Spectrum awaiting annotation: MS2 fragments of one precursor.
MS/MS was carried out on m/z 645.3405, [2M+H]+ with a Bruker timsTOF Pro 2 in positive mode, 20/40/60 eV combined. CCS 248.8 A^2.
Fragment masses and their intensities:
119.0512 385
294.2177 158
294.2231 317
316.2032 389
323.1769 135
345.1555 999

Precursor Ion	C40H45N4O4+
Fragments	323.1769 C20H23N2O2+
Formula	C20H22N2O2
Groups	amide, benzene ring
Smiles	Cc1ccccc1C(=O)NCC(=O)N1CC(Cc2ccccc2)C1
